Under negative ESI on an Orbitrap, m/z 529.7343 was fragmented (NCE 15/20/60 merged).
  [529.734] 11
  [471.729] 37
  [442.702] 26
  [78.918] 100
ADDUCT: [M-H]-
FORMULA: C11H9Br4N3O2
PRECURSOR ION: C11H8Br4N3O2-
DIAGNOSTIC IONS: 78.918 = bromide
CLASS: Organic acids and derivatives > Carboxylic acids and derivatives > Amino acids, peptides, and analogues
SMILES: CN(C)c1nc2c(Br)c(Br)c(Br)c(Br)c2n1CC(=O)O
NAME: TMCB
